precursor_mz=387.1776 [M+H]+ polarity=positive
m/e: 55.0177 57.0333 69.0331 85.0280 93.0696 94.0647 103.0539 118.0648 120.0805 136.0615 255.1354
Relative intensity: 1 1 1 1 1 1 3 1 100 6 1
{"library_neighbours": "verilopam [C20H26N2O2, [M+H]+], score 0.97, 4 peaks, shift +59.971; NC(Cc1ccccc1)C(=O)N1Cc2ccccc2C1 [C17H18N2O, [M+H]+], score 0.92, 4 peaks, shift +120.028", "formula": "C18H22N6O4", "class": "Purine nucleosides", "smiles": "Nc1ccc(CCNc2ncnc3c2ncn3C2OC(CO)C(O)C2O)cc1", "name": "APNEA", "instrument": "Orbitrap ID-X", "collision_energy": "60% (normalized)"}
